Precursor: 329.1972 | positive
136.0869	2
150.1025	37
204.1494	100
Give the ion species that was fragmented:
[M+H]+
Calculate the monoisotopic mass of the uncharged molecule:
328.1899
Suggest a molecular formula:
C18H24N4O2
Compound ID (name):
5-ethyl-2-(3-{[(6-methoxypyridin-2-yl)oxy]methyl}piperidin-1-yl)pyrimidine
2D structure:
CCc1cnc(N2CCCC(COc3cccc(OC)n3)C2)nc1
MS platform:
Orbitrap ID-X
Collision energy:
NCE 30
